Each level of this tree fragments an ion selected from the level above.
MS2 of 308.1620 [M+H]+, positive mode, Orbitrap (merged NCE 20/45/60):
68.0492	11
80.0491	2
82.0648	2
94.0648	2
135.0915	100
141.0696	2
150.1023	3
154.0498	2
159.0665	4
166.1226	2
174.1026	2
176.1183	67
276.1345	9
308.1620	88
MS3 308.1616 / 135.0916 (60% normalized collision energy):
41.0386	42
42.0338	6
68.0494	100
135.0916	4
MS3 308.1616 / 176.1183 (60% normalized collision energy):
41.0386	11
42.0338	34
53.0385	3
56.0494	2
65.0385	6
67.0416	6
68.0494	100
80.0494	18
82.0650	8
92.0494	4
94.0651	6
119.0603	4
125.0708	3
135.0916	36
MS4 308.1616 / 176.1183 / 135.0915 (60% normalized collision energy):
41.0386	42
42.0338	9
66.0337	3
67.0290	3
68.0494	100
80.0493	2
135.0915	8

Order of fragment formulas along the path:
C16H18N7+, minus C6H4N4 gives C10H14N3+, minus C2H3N gives C8H11N2+
formula: C16H17N7
smiles: C1(N(C)c2ccnc(C3CC3)n2)CN(c2nccnc2C#N)C1
